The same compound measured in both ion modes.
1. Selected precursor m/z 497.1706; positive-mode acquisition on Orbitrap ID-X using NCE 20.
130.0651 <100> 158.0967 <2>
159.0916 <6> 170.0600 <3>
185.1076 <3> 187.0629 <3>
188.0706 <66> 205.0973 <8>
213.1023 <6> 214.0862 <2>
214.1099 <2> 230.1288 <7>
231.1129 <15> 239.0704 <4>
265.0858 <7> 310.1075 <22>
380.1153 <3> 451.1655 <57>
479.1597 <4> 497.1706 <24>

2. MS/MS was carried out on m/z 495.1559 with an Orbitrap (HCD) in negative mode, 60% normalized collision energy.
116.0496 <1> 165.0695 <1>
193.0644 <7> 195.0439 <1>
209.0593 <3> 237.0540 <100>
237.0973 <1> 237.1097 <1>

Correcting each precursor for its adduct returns 496.1633 from 497.1706 as [M+H]+; 496.1632 from 495.1559 as [M-H]-.
FORMULA	C29H24N2O6
FRAGMENTS	from the [M+H]+ precursor, 451.1655 C28H23N2O4+, 310.1075 C18H16NO4+, 231.1129 C13H15N2O2+, 188.0706 C11H10NO2+, 130.0651 C9H8N+
SMILES	CC(Oc1ccc2c(-c3ccccc3)cc(=O)oc2c1)C(=O)NC(Cc1c[nH]c2ccccc12)C(=O)O
NAME	EiM07-19711
